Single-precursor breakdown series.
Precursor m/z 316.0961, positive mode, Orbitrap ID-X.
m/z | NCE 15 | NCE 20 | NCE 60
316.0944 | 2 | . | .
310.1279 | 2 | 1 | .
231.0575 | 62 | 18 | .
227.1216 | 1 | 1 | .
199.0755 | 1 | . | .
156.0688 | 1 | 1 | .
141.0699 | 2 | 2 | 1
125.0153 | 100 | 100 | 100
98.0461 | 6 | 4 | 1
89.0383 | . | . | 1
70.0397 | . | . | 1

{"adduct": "[M+H]+", "fragments": "231.0575 C14H12ClO+; 125.0153 C7H6Cl+", "formula": "C15H14ClN5O", "smiles": "Clc1ccc(COc2ccc(CNc3nn[nH]n3)cc2)cc1"}
